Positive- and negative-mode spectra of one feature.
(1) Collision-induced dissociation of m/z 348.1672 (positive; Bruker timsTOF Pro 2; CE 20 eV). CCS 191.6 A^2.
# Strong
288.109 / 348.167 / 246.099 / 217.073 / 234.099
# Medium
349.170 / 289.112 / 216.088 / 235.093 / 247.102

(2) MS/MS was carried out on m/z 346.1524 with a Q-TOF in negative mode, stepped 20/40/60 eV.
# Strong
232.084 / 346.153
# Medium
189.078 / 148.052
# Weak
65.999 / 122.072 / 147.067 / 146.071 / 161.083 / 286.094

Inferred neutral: 347.1599 from 348.1672 as [M+H]+, 347.1597 from 346.1524 as [M-H]-
Q: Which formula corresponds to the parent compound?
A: C16H21N5O4
Q: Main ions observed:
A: from the [M+H]+ precursor, 288.109 C13H14N5O3+, 246.099 C11H12N5O2+, 234.099 C10H12N5O2+, 217.073 C10H9N4O2+, 216.088 C10H10N5O+
Q: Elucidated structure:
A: CCCOC(=O)CCNC(=O)c1cc(=O)n(-c2nc(C)cc(C)n2)[nH]1
